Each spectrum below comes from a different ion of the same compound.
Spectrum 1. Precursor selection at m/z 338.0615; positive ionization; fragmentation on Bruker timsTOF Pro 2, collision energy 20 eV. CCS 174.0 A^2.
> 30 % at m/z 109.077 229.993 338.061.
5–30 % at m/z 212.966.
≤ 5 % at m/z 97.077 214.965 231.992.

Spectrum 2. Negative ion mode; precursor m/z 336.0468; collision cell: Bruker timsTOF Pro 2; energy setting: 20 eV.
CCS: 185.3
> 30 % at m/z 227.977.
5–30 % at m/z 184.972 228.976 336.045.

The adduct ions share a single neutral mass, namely 337.0542 from 338.0615 as [M+H]+, 337.0541 from 336.0468 as [M-H]-.
1. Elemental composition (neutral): C13H16BrN5O
2. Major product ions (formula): from the [M-H]- precursor, 227.977 C7H7BrN3O-, 184.972 C6H6BrN2-
3. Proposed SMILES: Cc1nc(CNC(=O)c2[nH]nc(C3CC3)c2Br)[nH]c1C
